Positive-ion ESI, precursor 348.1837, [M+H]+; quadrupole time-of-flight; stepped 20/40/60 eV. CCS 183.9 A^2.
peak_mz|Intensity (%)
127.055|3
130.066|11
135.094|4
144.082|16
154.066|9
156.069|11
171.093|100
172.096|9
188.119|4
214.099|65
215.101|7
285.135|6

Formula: C17H22FN5O2
Smiles: Cc1ccn(-c2ccccc2CNC(=O)NC(C)C(=O)NCCF)n1
